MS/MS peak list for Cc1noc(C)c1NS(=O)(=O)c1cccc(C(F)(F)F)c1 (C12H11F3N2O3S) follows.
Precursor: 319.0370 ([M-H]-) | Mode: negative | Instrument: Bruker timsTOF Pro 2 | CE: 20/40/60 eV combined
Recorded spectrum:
319.036=2.8%
208.989=100.0%
161.022=2.5%
145.027=78.5%
Collision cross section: 159.8
